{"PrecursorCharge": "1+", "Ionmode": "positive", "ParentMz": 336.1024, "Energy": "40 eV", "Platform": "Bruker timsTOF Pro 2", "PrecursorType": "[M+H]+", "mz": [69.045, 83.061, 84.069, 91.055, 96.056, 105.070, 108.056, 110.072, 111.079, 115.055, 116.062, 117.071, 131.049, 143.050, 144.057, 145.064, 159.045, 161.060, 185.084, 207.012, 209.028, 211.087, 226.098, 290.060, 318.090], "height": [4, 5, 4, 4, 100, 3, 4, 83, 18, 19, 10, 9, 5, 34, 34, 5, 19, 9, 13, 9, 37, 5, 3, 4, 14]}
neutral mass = 335.0940
formula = C15H17N3O4S
groups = carboxylic acid; aniline nitrogen; sulfonamide; benzene ring; pyrazole
smiles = CCn1cc(NS(=O)(=O)c2cc(C(=O)O)cc3c2CCC3)cn1
